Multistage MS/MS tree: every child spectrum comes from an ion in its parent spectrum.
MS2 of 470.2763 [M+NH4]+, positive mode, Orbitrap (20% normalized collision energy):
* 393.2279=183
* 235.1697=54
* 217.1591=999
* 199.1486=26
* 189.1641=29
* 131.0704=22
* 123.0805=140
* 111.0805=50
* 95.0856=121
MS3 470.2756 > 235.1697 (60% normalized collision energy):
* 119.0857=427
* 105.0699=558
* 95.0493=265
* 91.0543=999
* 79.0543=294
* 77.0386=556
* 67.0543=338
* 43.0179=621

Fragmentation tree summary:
C24H40NO8+ -(C9H17NO6)-> C15H23O2+
1. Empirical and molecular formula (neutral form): C24H36O8
2. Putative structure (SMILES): CC(=O)OC(C)C(C)(O)C(=O)OC1CCC2(C)CC(=O)C(=C(C)C)CC2C1(C)OC(C)=O
